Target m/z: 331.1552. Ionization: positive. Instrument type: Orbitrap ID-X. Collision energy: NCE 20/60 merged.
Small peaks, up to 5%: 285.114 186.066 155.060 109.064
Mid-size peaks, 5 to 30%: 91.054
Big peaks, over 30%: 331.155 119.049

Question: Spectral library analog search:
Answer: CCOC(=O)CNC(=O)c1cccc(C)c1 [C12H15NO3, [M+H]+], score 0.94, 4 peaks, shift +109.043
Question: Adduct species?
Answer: [M+H]+
Question: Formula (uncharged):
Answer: C20H18N4O
Question: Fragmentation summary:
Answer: 119.049 C8H7O+, 91.054 C7H7+
Question: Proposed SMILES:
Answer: CCn1nc(NC(=O)c2ccc(C)cc2)c2cc3ccccc3nc21
